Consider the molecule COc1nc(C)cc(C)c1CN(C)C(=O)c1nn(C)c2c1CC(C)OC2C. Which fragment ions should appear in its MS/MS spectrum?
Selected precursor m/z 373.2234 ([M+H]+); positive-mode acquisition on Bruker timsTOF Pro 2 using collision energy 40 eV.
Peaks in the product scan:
150.092	1.00
120.081	0.45
193.097	0.15
122.097	0.09
135.068	0.07
118.065	0.03
107.073	0.03
149.071	0.02
93.070	0.02
238.155	0.02
